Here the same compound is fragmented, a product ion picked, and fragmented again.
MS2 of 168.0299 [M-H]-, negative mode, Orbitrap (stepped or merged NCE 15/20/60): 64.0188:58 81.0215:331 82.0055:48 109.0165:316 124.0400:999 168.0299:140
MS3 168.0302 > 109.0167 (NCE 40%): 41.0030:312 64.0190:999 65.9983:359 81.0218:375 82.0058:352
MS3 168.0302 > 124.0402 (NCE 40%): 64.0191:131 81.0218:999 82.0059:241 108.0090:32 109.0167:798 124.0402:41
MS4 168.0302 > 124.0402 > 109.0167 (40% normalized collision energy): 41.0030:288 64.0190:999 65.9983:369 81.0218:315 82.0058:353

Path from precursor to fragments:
C7H6NO4- -(C2H3O2)-> C5H3NO2-
C7H6NO4- -(CO2)-> C6H6NO2- -(CH3)-> C5H3NO2-
FORMULA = C7H7NO4
SMILES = COc1cc[nH]c(=O)c1C(=O)O
